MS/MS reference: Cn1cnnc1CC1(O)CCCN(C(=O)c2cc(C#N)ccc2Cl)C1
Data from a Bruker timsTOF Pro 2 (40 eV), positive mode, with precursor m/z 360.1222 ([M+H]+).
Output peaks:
strong (>30%): 163.990 [C8H3ClNO+]
medium (5-30%): 150.103 [C8H12N3+] 259.063 [C14H12ClN2O+] 342.112 [C17H17ClN5O+]
weak (<5%): 98.071 [C4H8N3+] 162.103 [C9H12N3+]
